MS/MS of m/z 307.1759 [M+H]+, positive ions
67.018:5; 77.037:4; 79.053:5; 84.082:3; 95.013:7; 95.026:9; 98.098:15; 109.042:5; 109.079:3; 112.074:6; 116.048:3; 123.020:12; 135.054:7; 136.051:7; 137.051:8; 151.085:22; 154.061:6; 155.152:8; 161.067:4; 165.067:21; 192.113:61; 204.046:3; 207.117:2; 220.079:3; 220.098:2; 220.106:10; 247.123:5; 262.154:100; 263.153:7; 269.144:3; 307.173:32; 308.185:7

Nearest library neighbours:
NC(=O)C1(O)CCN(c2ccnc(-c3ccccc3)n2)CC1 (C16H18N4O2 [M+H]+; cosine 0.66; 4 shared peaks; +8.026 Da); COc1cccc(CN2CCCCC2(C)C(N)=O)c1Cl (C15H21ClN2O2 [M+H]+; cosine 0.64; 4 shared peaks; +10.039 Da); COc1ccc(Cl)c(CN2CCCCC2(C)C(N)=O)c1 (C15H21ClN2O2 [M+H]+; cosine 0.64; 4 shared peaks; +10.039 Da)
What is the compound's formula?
C15H22N4O3
Fragmentation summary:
262.154 C14H20N3O2+; 192.113 C10H14N3O+; 165.067 C8H9N2O2+
Moieties:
amide
Candidate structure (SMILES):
CCCn1nc(C(=O)N(C)C2(C(N)=O)CCCC2)ccc1=O
Instrument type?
Bruker timsTOF Pro 2
Which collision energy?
20/40/60 eV combined
CCS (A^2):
174.9
